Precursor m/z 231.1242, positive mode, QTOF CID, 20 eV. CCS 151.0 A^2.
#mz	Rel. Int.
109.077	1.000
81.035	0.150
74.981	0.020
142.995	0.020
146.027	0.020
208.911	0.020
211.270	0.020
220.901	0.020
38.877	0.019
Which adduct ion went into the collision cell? [M+H-CH3OH]+. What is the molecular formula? C13H18N4O2. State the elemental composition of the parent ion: C12H15N4O+. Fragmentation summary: 109.077 C6H9N2+. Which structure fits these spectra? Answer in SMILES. COC1(c2noc(Cn3nc(C)cc3C)n2)CCC1. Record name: 5-[(3,5-dimethyl-1H-pyrazol-1-yl)methyl]-3-(1-methoxycyclobutyl)-1,2,4-oxadiazole.
